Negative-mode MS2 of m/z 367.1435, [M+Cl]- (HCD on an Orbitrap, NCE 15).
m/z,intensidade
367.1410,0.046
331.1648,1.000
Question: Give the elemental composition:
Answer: C18H24N2O4
Question: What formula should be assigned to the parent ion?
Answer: C18H24ClN2O4-
Question: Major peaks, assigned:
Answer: 331.1648 C18H23N2O4-
Question: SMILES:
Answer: COC(=O)c1ccc(NC(=O)CNC(=O)C2CCCCC2)c(C)c1
